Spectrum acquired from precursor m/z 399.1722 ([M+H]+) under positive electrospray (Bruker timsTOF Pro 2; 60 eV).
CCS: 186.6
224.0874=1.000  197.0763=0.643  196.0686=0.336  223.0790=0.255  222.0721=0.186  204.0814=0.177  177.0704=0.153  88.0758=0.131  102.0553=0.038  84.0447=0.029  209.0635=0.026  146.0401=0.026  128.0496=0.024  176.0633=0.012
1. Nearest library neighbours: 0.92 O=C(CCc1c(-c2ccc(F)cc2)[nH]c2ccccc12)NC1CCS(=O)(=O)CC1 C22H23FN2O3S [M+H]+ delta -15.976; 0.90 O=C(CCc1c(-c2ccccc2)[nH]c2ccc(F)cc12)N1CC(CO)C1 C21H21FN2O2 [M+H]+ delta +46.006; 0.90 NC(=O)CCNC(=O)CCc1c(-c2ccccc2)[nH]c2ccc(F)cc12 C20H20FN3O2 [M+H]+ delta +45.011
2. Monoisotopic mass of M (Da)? 398.1642
3. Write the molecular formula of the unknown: C22H23FN2O4
4. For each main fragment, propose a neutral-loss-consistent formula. 224.0874 C15H11FN+, 222.0721 C15H9FN+, 177.0704 C14H9+, 102.0553 C4H8NO2+, 88.0758 C4H10NO+
5. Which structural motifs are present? carboxylic acid, amide, methoxy, benzene ring, indole, aryl fluoride
6. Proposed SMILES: COCC(C)(NC(=O)CCc1c(-c2ccc(F)cc2)[nH]c2ccccc12)C(=O)O
